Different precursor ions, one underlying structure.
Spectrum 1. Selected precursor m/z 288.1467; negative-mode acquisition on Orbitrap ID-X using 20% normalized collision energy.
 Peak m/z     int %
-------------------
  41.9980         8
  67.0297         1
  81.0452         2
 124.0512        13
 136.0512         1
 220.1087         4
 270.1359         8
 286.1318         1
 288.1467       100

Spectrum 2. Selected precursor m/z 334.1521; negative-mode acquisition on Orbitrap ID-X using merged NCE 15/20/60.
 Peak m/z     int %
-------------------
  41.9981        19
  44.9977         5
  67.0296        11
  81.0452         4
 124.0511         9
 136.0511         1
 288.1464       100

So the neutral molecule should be 289.1540 from 288.1467 as [M-H]-; 289.1539 from 334.1521 as [M+HCOO]-.
Which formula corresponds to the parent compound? C14H19N5O2
Which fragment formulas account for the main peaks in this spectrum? from the [M-H]- precursor, 270.1359 C14H16N5O-; 220.1087 C11H14N3O2-; 124.0512 C5H6N3O-; 41.9980 CNO-
Enter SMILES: c1cnn(CC2CC(O)C(Nc3nc(C)cc(=O)[nH]3)C2)c1
Name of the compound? rac-2-{[(1R,2R)-2-hydroxy-4-[(1H-pyrazol-1-yl)methyl]cyclopentyl]amino}-6-methylpyrimidin-4-ol
